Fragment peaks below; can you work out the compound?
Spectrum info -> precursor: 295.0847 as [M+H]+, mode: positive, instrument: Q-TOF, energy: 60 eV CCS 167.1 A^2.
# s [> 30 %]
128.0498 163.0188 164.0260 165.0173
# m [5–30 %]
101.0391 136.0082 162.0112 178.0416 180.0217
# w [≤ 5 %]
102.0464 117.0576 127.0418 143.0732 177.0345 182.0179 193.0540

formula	C14H15ClN2O3
rdbe	8
groups	amide, alcohol, benzene ring, pyridine, aryl chloride
smiles	CN(CC(O)CO)C(=O)c1ccnc2cc(Cl)ccc12
